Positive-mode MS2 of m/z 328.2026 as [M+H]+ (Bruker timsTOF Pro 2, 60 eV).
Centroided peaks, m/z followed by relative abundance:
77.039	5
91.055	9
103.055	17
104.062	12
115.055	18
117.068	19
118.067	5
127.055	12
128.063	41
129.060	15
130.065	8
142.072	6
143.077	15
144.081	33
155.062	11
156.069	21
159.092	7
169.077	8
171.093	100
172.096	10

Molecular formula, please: C19H25N3O2. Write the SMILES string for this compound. C(=O)(CC1CC(OCC)C1)NCc1ccc(-n2cccn2)cc1C.
